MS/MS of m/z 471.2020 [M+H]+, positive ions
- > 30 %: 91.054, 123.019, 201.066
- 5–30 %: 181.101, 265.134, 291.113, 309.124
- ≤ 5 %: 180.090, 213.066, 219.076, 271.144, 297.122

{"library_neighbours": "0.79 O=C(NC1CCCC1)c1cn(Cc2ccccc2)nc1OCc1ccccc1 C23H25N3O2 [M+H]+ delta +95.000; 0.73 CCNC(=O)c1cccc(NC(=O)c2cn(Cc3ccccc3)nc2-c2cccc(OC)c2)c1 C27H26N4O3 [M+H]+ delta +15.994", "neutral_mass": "470.1954", "candidate_formulas": "C23H31FO9 (-1.0 ppm), C27H26N4O4 (-1.5 ppm), C17H27ClF4N8O (+3.1 ppm); 124 CHNOPSFCl formulas within 5 ppm", "formula": "C27H26N4O4", "fragments": "291.113 C18H15N2O2+, 265.134 C17H17N2O+, 201.066 C11H9N2O2+, 91.054 C7H7+", "diagnostic_ions": "91.054 = benzyl/tropylium", "smiles": "COc1ccc(NC(C)=O)cc1NC(=O)c1cn(Cc2ccccc2)nc1OCc1ccccc1", "instrument": "Orbitrap ID-X", "collision_energy": "NCE 30%"}
